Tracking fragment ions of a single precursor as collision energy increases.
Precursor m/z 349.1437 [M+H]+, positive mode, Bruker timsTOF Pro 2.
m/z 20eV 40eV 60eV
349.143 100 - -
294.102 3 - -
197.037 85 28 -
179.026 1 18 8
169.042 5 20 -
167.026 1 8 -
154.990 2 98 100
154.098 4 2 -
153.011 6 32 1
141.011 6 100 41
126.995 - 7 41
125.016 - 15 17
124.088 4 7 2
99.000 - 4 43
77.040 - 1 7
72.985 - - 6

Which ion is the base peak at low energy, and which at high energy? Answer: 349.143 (C17H22ClN4O2+) and 154.990 (C7H4ClO2+), respectively.
1. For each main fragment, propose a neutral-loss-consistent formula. 197.037 C10H10ClO2+; 179.026 C10H8ClO+; 169.042 C9H10ClO+; 154.990 C7H4ClO2+; 153.011 C8H6ClO+; 141.011 C7H6ClO+; 126.995 C6H4ClO+; 125.016 C7H6Cl+
2. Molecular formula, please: C17H21ClN4O2
3. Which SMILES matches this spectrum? CCCOc1ccc(Cl)cc1C(=O)N1CC(n2nc(C)nc2C)C1
4. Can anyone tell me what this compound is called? 1-[1-(5-chloro-2-propoxybenzoyl)azetidin-3-yl]-3,5-dimethyl-1H-1,2,4-triazole
